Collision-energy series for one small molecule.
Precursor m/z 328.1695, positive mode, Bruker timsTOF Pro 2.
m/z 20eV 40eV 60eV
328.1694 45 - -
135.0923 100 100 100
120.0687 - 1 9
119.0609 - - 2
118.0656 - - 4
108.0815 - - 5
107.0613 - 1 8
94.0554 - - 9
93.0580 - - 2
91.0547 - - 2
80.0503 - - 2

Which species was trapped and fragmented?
[M+H]+
Assign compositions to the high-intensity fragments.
135.0923 C8H11N2+
Molecular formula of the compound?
C15H25N3O3S
Give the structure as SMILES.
CN(Cc1cn2c(n1)CCCC2)S(=O)(=O)CCC1CCCO1
